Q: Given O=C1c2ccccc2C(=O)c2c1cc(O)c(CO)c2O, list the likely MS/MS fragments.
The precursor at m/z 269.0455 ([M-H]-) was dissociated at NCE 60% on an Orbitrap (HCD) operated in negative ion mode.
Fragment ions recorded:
251.034|100,
195.044|94,
223.039|83,
197.060|15,
167.050|15,
211.039|11,
179.050|8,
239.034|6,
185.060|4,
169.065|4,
210.032|3,
101.039|2,
151.055|2
